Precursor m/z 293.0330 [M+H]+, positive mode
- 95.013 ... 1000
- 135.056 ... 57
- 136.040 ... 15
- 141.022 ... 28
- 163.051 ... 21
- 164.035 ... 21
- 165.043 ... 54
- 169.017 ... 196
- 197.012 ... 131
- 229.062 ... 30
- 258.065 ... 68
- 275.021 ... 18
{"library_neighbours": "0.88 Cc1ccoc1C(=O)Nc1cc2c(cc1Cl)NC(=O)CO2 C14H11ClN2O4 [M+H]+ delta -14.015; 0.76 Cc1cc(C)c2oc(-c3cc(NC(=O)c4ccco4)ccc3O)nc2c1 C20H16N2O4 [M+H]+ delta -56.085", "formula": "C13H9ClN2O4", "fragments": "258.065 C13H10N2O4+; 197.012 C8H6ClN2O2+; 169.017 C7H6ClN2O+; 135.056 C7H7N2O+; 95.013 C5H3O2+", "rdbe": "10", "smiles": "O=C1COc2cc(NC(=O)c3ccco3)c(Cl)cc2N1", "name": "N-(6-chloro-3-oxo-3,4-dihydro-2H-1,4-benzoxazin-7-yl)furan-2-carboxamide", "instrument": "Bruker timsTOF Pro 2", "collision_energy": "40 eV", "ccs": "162.5"}
